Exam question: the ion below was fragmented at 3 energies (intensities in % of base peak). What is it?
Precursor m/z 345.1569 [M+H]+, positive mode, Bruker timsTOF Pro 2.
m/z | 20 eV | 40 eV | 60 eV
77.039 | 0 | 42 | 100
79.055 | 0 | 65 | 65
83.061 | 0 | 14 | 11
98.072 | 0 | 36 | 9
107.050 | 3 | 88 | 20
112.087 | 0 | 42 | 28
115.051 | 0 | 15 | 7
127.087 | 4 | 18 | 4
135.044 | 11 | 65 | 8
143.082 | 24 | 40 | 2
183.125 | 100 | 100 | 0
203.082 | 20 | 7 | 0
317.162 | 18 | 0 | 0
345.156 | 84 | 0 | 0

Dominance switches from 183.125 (C8H15N4O+) to 77.039 (C6H5+) across the collision energy range.
FORMULA	C17H20N4O4
SMILES	CCN1CCN(CCc2noc(C3CC3c3ccco3)n2)C(=O)C1=O
NAME	1-ethyl-4-(2-{5-[2-(furan-2-yl)cyclopropyl]-1,2,4-oxadiazol-3-yl}ethyl)piperazine-2,3-dione
